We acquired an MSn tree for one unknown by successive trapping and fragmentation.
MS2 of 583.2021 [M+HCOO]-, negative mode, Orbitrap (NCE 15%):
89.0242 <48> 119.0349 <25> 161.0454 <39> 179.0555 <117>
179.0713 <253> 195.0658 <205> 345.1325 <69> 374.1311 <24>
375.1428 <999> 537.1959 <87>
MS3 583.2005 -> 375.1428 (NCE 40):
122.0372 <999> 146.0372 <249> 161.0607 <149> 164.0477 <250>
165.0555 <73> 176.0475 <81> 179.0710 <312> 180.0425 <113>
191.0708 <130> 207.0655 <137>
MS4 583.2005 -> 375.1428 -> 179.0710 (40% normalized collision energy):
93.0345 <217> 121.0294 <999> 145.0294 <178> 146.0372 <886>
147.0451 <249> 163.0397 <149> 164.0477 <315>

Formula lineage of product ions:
C27H35O14- -(C7H12O7)-> C20H23O7- -(C10H12O4)-> C10H11O3-
FORMULA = C26H34O12
CLASS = Lignans, neolignans and related compounds / Lignan glycosides
NP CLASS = Shikimates and Phenylpropanoids / Lignans
SMILES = COc1cc(CC2(O)COC(c3ccc(OC4OC(CO)C(O)C(O)C4O)c(OC)c3)C2CO)ccc1O
NAME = Olivil 4'-O-beta-D-glucopyranoside
REPORTED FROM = Eucommia ulmoides, Cerbera manghas
